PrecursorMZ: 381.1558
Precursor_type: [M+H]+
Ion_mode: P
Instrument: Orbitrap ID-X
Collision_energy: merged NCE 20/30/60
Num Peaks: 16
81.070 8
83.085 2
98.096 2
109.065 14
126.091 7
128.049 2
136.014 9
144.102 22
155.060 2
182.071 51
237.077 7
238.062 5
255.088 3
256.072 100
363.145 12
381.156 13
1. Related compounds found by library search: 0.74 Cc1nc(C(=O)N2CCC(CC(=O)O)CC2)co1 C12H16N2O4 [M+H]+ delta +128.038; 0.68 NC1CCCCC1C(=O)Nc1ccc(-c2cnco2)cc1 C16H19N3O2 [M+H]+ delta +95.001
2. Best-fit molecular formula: C20H20N4O4
3. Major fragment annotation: 182.071 C11H8N3+, 144.102 C7H14NO2+, 109.065 C7H9O+
4. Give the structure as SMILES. O=C(NC1CCCCC1C(=O)O)c1c[nH]n2c(=O)cc(-c3ccccc3)nc12
